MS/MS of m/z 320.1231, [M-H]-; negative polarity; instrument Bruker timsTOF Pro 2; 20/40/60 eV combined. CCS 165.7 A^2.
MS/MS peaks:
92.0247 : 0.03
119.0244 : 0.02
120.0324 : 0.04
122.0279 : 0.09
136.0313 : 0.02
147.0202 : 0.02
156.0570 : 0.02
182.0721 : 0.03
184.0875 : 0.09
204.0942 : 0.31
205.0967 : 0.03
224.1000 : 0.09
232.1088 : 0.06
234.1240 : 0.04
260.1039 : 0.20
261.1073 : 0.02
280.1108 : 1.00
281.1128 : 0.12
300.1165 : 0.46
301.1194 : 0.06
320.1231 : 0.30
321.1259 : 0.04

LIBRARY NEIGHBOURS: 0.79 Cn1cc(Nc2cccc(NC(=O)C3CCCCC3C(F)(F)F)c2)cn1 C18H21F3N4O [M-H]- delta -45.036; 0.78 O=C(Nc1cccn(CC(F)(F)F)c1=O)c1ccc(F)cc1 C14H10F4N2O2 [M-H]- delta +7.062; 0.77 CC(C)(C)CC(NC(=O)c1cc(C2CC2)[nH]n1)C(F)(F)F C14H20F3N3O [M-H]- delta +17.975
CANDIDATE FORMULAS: C13H18F3N3O3 (+1.1 ppm), C17H21FNO2P (+3.1 ppm), C18H24ClNS (-4.4 ppm), C13H24ClN3O2S (+8.1 ppm); 40 CHNOPSFCl formulas within 10 ppm
FORMULA: C13H18F3N3O3
PRECURSOR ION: C13H17F3N3O3-
FRAGMENTS: 300.1165 C13H16F2N3O3-; 280.1108 C13H15FN3O3-; 260.1039 C13H14N3O3-
SMILES: COCC1(C(=O)O)CCCN1Cc1nccn1CC(F)(F)F
